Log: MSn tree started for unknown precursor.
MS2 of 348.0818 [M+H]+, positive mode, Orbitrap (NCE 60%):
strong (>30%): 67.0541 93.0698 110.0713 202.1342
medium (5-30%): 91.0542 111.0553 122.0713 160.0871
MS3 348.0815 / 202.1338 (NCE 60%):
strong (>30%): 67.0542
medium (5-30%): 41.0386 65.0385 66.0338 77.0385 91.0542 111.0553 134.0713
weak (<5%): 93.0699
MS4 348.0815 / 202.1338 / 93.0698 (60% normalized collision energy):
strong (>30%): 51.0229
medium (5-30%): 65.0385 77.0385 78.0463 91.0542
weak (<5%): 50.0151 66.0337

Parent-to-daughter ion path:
C15H19BrN5+, minus C3H3BrN2 gives C12H16N3+, minus C5H7N3 gives C7H9+
Formula: C15H18BrN5
Give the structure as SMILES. Cc1cncc(N2C3CCC2CC(n2cc(Br)cn2)C3)n1
